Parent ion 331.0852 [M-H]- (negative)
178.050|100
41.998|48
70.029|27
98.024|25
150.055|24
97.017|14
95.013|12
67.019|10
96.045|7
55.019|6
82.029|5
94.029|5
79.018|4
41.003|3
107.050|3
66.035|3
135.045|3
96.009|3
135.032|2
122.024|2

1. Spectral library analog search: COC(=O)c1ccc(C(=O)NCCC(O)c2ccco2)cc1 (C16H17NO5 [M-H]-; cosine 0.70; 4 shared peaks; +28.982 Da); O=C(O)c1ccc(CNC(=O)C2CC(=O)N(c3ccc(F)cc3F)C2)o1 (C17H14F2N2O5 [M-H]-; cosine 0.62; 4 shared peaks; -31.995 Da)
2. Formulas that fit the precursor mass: C17H17ClN2O3 (-0.9 ppm), C9H17N8O2PS (-2.4 ppm), C12H17ClF4N2O2 (+3.0 ppm), C11H17F4N2O3P (+3.6 ppm); 37 CHNOPSFCl formulas within 5 ppm
3. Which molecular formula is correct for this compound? C17H17ClN2O3
4. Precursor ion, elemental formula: C17H16ClN2O3-
5. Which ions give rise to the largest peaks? 150.055 C8H8NO2-, 98.024 C4H4NO2-, 95.013 C5H3O2-, 70.029 C3H4NO-, 41.998 CNO-
6. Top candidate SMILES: Cc1ccc(N2CC(C(=O)NCc3ccco3)CC2=O)cc1Cl
7. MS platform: Orbitrap ID-X, MSn scans merged into one pseudo-MS2
8. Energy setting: NCE 15/20/40/60 merged
